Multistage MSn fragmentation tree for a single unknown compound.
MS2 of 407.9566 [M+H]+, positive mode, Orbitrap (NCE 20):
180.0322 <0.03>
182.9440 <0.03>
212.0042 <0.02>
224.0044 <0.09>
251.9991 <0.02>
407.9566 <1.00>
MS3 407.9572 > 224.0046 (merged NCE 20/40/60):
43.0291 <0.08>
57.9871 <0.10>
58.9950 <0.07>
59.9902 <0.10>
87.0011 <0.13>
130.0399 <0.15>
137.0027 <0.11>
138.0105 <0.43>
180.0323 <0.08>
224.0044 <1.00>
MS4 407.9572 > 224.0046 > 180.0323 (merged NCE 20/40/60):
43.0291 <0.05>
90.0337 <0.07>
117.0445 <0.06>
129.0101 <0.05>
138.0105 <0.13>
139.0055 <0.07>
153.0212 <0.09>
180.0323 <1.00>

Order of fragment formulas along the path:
C16H12BrClN3OS+ -(C7H5BrO)-> C9H7ClN3S+ -(CS)-> C8H7ClN3+
Assigned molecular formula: C16H11BrClN3OS
State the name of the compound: 1-(4-bromophenyl)-2-{[3-(2-chlorophenyl)-1H-1,2,4-triazol-5-yl]sulfanyl}ethanone
Can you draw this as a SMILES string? O=C(CSc1n[nH]c(-c2ccccc2Cl)n1)c1ccc(Br)cc1
